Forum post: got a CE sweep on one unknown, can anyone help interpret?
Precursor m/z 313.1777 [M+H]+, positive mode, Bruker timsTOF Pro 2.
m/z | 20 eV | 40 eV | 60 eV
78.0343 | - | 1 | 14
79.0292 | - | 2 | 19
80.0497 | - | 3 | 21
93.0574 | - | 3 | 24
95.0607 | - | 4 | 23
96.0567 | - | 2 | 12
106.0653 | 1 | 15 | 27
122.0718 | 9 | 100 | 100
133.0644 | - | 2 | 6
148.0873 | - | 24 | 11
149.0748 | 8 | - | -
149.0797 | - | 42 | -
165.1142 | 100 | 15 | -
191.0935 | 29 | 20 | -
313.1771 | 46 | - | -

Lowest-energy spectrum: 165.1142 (C8H13N4+) on top. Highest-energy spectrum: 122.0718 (C6H8N3+) on top.
FORMULA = C16H20N6O
SMILES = c1(N2CCN(C(=O)NCCc3cccnc3)CC2)ncccn1
